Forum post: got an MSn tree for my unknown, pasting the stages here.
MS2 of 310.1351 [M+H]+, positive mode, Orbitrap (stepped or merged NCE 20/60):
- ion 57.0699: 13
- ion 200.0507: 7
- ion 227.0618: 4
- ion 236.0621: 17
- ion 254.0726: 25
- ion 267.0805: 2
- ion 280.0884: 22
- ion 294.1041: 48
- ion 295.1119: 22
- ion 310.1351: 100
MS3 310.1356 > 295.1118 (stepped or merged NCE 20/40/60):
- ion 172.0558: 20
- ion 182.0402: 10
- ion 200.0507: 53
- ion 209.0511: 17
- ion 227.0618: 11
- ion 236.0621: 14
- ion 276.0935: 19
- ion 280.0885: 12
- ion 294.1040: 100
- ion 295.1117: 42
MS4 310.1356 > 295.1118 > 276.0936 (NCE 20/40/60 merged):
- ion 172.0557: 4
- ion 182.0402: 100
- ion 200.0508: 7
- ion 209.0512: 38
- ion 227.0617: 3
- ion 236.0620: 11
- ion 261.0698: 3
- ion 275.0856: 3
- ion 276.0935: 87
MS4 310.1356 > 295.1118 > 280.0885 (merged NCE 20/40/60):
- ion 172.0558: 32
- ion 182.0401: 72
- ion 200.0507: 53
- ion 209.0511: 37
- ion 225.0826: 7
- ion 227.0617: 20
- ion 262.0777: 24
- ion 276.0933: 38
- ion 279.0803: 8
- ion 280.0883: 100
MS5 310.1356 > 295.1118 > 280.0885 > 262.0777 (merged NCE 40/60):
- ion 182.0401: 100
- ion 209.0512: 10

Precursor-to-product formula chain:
C18H17FN3O+ -(CH3)-> C17H14FN3O+ -(H3O)-> C17H11FN3+
C18H17FN3O+ -(CH3)-> C17H14FN3O+ -(CH3)-> C16H11FN3O+ -(H2O)-> C16H9FN3+
{"formula": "C18H16FN3O", "class": "Organoheterocyclic compounds > Isoquinolines and derivatives > Isoquinolones and derivatives", "smiles": "CC(C)(C)c1nc2c3cc[nH]c(=O)c3c3cc(F)ccc3c2[nH]1", "name": "Pyridone 6"}
